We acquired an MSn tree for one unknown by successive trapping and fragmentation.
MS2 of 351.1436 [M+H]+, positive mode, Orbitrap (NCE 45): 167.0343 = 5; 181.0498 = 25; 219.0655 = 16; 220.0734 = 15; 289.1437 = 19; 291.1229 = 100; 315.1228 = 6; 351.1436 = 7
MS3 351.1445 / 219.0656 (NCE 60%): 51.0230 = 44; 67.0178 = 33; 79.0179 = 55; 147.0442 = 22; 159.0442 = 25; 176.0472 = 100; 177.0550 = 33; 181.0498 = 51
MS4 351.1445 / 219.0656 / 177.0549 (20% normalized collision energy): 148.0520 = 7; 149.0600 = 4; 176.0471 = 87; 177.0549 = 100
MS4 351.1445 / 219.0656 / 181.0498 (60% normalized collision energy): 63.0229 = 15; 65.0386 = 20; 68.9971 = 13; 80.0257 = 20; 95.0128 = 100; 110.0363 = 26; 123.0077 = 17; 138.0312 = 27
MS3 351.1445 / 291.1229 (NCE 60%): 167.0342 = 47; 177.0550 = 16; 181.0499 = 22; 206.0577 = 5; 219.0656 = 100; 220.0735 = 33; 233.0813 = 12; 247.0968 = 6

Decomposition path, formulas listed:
C18H23O7+, minus C6H12O3 gives C12H11O4+, minus C2H2O gives C10H9O3+
C18H23O7+, minus C6H12O3 gives C12H11O4+, minus C3H2 gives C9H9O4+
C18H23O7+, minus C2H4O2 gives C16H19O5+
- Top-ranked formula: C18H22O7
- Based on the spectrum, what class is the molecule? 1-benzopyrans
- What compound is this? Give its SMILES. COc1cc(OC)c2c(=O)cc(CC(O)CCCCC(=O)O)oc2c1
